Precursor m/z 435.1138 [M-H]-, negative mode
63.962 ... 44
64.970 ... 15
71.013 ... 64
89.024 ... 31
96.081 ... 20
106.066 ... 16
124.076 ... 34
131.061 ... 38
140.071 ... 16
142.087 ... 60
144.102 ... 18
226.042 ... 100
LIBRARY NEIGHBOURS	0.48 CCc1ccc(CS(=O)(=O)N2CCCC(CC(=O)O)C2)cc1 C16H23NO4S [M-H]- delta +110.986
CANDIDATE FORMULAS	C20H27Cl2FO5 (-2.0 ppm), C21H25ClN2O4S (-2.9 ppm), C15H23F3O11 (+4.2 ppm); 137 CHNOPSFCl formulas within 5 ppm
FORMULA	C21H25ClN2O4S
PRECURSOR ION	C21H24ClN2O4S-
CLASS	Lipids and lipid-like molecules > Fatty Acyls > Fatty acids and conjugates
SMILES	O=S1(=O)c2cc(Cl)ccc2C(NCCCCCCC(=O)O)c2ccccc2N1C
NAME	Tianeptine
INSTRUMENT	Orbitrap ID-X
COLLISION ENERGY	NCE 60
